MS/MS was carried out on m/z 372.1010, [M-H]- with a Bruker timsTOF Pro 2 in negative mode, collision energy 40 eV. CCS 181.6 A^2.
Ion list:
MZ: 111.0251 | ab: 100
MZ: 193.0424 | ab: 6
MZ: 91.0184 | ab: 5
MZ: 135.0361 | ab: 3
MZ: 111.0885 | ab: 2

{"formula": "C18H16FN3O5", "smiles": "c1(F)ccc(OCC(=O)Nc2nonc2-c2ccc(OC)c(OC)c2)cc1"}
